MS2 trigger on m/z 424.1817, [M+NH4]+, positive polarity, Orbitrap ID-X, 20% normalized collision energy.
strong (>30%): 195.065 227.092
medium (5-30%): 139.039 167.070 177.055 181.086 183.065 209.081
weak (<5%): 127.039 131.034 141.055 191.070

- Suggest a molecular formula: C17H26O11
- Deduced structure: COC(=O)C1=COC(OC2OC(CO)C(O)C(O)C2O)C2C(C)OC(O)CC12
- Proper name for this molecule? Morroniside
- Reported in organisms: Lonicera tatarica, Lonicera japonica, Cornus officinalis and others
